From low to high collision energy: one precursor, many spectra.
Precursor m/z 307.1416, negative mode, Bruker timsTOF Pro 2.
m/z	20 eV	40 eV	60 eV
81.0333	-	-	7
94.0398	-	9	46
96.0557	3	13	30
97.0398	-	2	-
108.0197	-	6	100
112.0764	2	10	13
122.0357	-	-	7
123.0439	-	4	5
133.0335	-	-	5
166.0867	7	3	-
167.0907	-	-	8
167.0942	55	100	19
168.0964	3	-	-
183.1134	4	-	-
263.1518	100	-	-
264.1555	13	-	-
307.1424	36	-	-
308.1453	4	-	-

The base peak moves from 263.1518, C13H19N4O2-, at the lowest energy to 108.0197, C4H2N3O-, at the highest.
{"adduct": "[M-H]-", "fragments": "263.1518 C13H19N4O2-, 167.0942 C7H11N4O-, 112.0764 C6H10NO-, 108.0197 C4H2N3O-, 96.0557 C4H6N3-, 94.0398 C4H4N3-", "formula": "C14H20N4O4", "smiles": "C1CCC(C(=O)NC(C)C(=O)Nc2cnn(CC(=O)O)c2)C1"}
